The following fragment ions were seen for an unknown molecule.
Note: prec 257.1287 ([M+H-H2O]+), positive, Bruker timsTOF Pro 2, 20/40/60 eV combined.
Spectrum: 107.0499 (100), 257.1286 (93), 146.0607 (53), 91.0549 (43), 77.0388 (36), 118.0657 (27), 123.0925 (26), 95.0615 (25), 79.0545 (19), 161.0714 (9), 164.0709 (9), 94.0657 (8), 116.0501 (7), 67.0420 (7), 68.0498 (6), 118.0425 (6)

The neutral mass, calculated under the [M+H-H2O]+ assumption, is 257.1287 + 17.0033 = 274.1320 Da.
Even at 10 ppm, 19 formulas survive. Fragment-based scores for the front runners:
C15H18N2O3 +0.9 ppm, 100%
C10H19ClN6O +4.0 ppm, 98%
C9H19N6O2P +4.7 ppm, 100%
C8H15FN8O2 +6.5 ppm, 100%
Candidate C15H18N2O3 preferred (+0.9 ppm, RDBE 8); candidates such as C9H19N6O2P achieve the same coverage only with more heteroatom kinds.
Assign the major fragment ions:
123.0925 C7H11N2+, loss of C8H6O2
107.0499 C7H7O+, loss of C8H10N2O
95.0615 C5H7N2+, loss of C10H10O2
91.0549 C7H7+, loss of C8H10N2O2; benzyl/tropylium
77.0388 C6H5+, loss of C9H12N2O2; phenyl
Give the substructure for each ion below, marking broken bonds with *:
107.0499 *c1ccccc1CO
91.0549 *Cc1ccccc1*
77.0388 *c1ccccc1*
Final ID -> OCc1ccccc1OCc1nc(C2CCCC2)no1 | C15H18N2O3
